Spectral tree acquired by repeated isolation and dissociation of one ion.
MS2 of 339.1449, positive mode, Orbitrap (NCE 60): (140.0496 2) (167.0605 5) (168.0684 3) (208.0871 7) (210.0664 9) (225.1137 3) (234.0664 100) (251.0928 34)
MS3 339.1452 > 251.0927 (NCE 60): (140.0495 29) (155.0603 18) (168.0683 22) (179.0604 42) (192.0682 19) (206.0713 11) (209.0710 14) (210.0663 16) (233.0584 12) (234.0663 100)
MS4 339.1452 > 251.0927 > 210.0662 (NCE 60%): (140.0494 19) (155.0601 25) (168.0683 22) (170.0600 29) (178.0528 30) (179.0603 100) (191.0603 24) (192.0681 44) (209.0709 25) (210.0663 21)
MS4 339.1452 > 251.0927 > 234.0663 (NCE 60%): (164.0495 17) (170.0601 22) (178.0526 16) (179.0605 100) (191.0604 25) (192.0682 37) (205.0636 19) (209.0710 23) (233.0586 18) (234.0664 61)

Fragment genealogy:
C18H19N4O3+ -(C4H8O2)-> C14H11N4O+ -(C2H3N)-> C12H8N3O+
C18H19N4O3+ -(C4H8O2)-> C14H11N4O+ -(H3N)-> C14H8N3O+
Adduct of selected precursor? [M+H]+
Neutral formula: C18H18N4O3
Connectivity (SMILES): Cc1nn(-c2ccccc2)c2ncc(NC(=O)C3(O)CCOC3)cc12
